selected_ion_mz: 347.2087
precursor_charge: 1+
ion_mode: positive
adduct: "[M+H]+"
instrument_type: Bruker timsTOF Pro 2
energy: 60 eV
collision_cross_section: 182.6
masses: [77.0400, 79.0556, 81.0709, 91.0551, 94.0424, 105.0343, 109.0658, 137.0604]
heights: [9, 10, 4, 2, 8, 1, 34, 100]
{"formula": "C18H26N4O3", "smiles": "COc1ccc(CN2CCC(O)(Cn3ccnn3)C2)c(OC(C)C)c1"}
